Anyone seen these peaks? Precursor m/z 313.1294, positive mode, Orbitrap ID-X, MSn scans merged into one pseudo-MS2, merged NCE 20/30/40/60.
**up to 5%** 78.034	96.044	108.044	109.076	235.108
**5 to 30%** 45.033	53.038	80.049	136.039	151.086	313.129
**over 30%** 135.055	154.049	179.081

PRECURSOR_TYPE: [M+H]+
Neutral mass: 312.1222
Best-matching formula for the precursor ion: C16H17N4O3+
Single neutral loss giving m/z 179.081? C7H6N2O
MolecularFormula: C16H16N4O3
Annotated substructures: amide; pyridine; furan; pyrazole
Q: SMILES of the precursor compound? Cn1cccc(C(=O)NCCn2cc(-c3ccco3)cn2)c1=O
